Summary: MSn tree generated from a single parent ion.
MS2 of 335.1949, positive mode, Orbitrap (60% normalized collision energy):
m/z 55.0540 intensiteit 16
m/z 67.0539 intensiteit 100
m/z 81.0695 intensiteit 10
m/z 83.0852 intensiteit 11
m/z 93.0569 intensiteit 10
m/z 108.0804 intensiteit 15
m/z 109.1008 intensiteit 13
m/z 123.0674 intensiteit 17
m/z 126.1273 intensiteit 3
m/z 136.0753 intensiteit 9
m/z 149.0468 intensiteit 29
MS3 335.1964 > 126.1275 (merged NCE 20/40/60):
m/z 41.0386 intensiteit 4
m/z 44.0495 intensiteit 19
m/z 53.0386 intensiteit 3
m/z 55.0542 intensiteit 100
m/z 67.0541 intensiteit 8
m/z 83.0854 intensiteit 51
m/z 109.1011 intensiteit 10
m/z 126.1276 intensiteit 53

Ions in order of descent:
C18H27N2O4+ -(C10H11NO4)-> C8H16N+
Q: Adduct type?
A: [M+H]+
Q: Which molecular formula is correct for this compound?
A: C18H26N2O4
Q: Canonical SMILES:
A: N(CC(O)C1CCCCC1)C(=O)C(=O)Nc1cc(C)ccc1OC
